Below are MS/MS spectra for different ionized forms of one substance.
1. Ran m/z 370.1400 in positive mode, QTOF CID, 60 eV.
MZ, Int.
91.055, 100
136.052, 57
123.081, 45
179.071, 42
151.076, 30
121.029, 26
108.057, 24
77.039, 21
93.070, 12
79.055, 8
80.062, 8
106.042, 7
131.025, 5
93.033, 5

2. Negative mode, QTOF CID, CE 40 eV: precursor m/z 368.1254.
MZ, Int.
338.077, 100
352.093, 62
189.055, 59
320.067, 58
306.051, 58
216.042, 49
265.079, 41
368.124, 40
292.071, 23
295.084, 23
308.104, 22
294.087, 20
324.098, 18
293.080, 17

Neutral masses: 369.1327 from 370.1400 as [M+H]+; 369.1327 from 368.1254 as [M-H]-.
- Elemental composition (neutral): C19H19N3O5
- Note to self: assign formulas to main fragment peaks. from the [M+H]+ precursor, 179.071 C10H11O3+, 151.076 C9H11O2+, 123.081 C8H11O+, 91.055 C7H7+, 77.039 C6H5+
- Inferred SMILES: COC(=O)c1n[nH]c2ccc(NC(=O)c3cc(OC)c(C)c(OC)c3)cc12
